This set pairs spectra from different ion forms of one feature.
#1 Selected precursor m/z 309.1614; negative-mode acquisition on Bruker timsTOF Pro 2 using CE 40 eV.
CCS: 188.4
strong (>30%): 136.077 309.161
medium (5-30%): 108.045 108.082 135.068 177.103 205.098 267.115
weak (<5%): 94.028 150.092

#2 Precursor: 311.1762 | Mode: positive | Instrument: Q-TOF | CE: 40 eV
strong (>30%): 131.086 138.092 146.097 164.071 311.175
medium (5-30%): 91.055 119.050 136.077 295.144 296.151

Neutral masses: 310.1687 from 309.1614 as [M-H]-; 310.1689 from 311.1762 as [M+H]+.
{"formula": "C19H22N2O2", "fragments": "from the [M-H]- precursor, 267.115 C16H15N2O2-, 205.098 C11H13N2O2-, 177.103 C10H13N2O-, 136.077 C8H10NO-, 108.082 C7H10N-", "name": "4-(3-phenylpyrrolidine-1-carbonyl)-6-(propan-2-yl)pyridin-2-ol", "smiles": "CC(C)c1cc(C(=O)N2CCC(c3ccccc3)C2)cc(O)n1"}
